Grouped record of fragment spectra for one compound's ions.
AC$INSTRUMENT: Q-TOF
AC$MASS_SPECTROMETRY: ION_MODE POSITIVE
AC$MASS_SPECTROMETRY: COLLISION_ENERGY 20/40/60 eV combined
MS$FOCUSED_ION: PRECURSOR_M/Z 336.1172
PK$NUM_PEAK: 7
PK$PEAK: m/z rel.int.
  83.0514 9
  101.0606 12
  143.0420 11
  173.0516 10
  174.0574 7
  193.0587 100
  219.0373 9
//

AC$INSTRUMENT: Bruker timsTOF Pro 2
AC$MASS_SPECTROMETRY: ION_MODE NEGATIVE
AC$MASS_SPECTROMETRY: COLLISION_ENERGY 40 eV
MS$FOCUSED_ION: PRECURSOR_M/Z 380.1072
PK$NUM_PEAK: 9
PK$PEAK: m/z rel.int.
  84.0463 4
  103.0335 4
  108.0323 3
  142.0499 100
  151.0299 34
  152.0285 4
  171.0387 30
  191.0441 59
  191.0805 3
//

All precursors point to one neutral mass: 335.1099 from 336.1172 as [M+H]+, 335.1090 from 380.1072 as [M+HCOO]-.
- What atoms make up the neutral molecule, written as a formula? C13H16F3N3O4
- Major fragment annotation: from the [M+H]+ precursor, 219.0373 C8H6F3N2O2+; 193.0587 C7H8F3N2O+; 173.0516 C7H7F2N2O+; 143.0420 C6H5F2N2+; 101.0606 C5H9O2+
- Which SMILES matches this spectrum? O=C(Nc1cccn(CC(F)(F)F)c1=O)NC1(CO)CCOC1
